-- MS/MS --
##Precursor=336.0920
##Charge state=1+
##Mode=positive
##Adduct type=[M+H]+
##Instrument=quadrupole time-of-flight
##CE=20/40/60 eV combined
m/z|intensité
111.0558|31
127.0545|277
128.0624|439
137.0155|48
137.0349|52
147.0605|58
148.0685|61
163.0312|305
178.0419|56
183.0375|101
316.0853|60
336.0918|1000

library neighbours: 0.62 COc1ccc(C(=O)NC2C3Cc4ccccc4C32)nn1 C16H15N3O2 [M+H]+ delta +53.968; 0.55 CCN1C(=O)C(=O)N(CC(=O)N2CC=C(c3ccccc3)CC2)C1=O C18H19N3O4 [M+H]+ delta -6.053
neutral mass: 335.0837
candidate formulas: C16H15ClFN3O2 (+3.1 ppm), C10H17ClF3N3O4 (-3.7 ppm), C12H19FN3O3PS (-6.4 ppm), C10H22FNO6S2 (-7.6 ppm); 78 CHNOPSFCl formulas within 10 ppm
formula: C16H15ClFN3O2
fragments: 183.0375 C10H9ClF+; 163.0312 C10H8Cl+; 127.0545 C10H7+
smiles: C1N(C(=O)c2ccc(=O)n(C)n2)CCC1(F)c1cccc(Cl)c1
